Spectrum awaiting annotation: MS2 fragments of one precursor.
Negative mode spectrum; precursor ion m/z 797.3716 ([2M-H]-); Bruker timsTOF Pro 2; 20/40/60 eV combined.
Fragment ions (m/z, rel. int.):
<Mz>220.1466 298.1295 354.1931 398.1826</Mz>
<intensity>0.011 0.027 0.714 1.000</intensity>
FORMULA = C20H25N5O4
SMILES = Cn1cc(C2C(CNC(=O)c3cncc(C(=O)O)c3)CC(=O)N2C(C)(C)C)cn1
